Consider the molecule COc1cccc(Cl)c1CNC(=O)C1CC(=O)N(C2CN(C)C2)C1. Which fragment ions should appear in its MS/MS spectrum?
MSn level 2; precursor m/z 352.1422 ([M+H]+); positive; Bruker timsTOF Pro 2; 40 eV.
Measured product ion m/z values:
70.065(15) C4H8N+
91.054(6) C7H7+
96.081(3) C6H10N+
99.092(7) C5H11N2+
110.060(4) C6H8NO+
119.049(3) C8H7O+
124.077(9) C7H10NO+
125.016(40) C7H6Cl+
127.032(14) C7H8Cl+
138.055(3) C7H8NO2+
153.103(7) C8H13N2O+
155.027(100) C8H8ClO+
167.081(6) C8H11N2O2+
323.118(2) C16H20ClN2O3+
CCS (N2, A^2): 184.4
